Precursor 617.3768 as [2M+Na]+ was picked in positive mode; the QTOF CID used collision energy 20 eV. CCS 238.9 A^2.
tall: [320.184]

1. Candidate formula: C16H27NO4
2. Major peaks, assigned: 320.184 C16H27NNaO4+
